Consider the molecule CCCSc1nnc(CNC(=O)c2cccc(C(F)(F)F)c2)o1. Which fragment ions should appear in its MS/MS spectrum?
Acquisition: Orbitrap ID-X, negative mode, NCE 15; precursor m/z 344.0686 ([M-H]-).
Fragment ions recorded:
143.028  100 <C5H7N2OS->
41.998  61 <CNO->
344.069  30 <C14H13F3N3O2S->
227.043  6
226.035  4
75.027  2 <C3H7S->
